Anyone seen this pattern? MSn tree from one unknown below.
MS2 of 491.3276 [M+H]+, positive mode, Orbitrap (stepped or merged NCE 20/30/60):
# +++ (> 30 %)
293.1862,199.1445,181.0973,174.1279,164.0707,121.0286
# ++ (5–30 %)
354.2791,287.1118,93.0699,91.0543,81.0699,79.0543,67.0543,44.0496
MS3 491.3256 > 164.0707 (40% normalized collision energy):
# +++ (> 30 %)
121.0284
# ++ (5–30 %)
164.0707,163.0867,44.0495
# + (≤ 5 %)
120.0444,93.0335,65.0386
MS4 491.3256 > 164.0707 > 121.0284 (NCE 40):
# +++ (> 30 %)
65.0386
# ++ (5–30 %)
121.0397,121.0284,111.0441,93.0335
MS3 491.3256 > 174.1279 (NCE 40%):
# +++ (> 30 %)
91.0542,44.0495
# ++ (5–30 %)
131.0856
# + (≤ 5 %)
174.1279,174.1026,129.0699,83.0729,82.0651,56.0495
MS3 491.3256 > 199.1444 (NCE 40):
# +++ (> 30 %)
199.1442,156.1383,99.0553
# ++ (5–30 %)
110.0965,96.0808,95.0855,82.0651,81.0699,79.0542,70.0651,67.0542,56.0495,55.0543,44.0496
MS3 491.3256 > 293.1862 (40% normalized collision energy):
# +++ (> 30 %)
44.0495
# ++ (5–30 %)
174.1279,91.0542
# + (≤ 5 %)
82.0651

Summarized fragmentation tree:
C31H43N2O3+ -(C22H33NO)-> C9H10NO2+ -(C2H5N)-> C7H5O2+
C31H43N2O3+ -(C19H27NO3)-> C12H16N+
Assigned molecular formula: C31H42N2O3. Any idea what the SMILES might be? O=C(CCC=CCC=CCC=CCC=CCC=CCC=CCC)NCCNC(=O)c1ccccc1O. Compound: Edasalonexent.
